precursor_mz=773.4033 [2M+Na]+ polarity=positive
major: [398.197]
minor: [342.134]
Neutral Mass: 375.2071
Formula: C19H26FN5O2
Groups: amide; tertiary amine; benzene ring; morpholine; aryl fluoride
Smiles: CC(C)(C)n1cnc(C(=O)NCC(c2ccc(F)cc2)N2CCOCC2)n1
Instrument: Bruker timsTOF Pro 2
Collision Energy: 40 eV
Ccs: 287.8
